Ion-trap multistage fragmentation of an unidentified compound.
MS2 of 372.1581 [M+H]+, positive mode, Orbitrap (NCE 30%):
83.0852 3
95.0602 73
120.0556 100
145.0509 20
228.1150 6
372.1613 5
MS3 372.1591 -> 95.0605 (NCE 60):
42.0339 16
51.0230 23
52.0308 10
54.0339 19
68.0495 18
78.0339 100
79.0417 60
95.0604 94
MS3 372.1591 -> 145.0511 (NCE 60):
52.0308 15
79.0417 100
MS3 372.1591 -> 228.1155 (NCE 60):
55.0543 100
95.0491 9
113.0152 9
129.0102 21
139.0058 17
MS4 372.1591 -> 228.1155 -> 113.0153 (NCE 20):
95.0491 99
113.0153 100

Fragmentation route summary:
C19H23ClN5O+ -(C14H16ClN3O)-> C5H7N2+
C19H23ClN5O+ -(C12H18ClNO)-> C7H5N4+
Question: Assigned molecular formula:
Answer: C19H22ClN5O
Question: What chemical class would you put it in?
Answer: Phenol ethers
Question: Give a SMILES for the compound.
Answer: c1cc(OCCCCCCN=C(NC#N)Nc2ccncc2)ccc1Cl
